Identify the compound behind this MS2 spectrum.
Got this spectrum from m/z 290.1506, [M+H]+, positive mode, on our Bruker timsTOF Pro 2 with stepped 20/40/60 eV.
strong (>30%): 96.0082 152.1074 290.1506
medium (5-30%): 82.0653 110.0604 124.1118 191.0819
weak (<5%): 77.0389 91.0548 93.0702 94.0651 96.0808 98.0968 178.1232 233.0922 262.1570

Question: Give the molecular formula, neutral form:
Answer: C15H19N3O3
Question: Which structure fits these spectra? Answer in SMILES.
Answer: O=C(c1ccon1)N1CCC2C(CCC(=O)N2C2CC2)C1
